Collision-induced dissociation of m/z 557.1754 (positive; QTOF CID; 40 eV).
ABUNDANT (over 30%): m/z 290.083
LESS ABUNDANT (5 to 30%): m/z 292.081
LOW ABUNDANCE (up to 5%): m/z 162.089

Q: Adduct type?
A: [2M+Na]+
Q: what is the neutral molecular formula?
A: C13H17NO3S
Q: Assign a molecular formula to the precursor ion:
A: C26H34N2NaO6S2+
Q: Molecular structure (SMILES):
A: O=C(c1ccsc1)N1CCCCC1CCC(=O)O
